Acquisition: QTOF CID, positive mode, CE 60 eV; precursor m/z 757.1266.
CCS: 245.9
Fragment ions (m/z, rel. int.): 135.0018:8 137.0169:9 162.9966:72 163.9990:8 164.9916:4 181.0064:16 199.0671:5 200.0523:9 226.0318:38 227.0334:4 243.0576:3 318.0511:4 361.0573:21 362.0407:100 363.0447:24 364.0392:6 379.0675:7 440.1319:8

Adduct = [2M+H]+
Formula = C16H12F2N4O3S
Smiles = NC(=O)c1ccc(OCC(F)F)c(NC(=O)c2nc3cccnc3s2)c1
